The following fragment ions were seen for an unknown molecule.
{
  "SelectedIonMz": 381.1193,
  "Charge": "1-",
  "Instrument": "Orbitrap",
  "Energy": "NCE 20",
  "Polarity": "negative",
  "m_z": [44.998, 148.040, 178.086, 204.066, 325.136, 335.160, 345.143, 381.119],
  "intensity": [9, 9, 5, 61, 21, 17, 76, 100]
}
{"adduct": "[M+Cl]-", "neutral_losses": "ClH (hydrogen chloride) to 345.143", "formula": "C16H21F3N2O3", "smiles": "c1cccc2c1C(NC(=O)NC(C(C)C)C(F)(F)F)C(CO)CO2"}
